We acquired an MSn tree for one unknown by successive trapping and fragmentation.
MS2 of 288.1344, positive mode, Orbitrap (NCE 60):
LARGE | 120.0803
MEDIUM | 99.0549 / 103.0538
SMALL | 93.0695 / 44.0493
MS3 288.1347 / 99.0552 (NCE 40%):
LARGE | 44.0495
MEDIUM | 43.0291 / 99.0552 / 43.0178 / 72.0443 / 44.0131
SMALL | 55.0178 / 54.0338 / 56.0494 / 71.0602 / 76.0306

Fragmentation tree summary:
C15H18N3O3+, minus C11H11NO2 gives C4H7N2O+
How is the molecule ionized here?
[M+H]+
Give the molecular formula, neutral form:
C15H17N3O3
Structure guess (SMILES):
CC(=O)NC(Cc1ccccc1)C(=O)Nc1cc(C)on1
